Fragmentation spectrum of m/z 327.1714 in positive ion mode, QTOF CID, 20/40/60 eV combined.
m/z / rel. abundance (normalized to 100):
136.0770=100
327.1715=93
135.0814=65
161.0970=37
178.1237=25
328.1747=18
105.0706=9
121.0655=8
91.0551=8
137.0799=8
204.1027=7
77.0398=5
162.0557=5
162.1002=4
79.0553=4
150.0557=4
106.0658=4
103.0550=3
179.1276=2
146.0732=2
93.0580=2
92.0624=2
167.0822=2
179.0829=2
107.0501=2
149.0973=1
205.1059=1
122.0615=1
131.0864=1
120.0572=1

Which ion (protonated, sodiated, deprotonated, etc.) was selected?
[M+NH4]+
Suggest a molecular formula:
C19H19NO3
Please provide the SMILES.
Cc1ccccc1C1CC1C(=O)Nc1cccc(CC(=O)O)c1
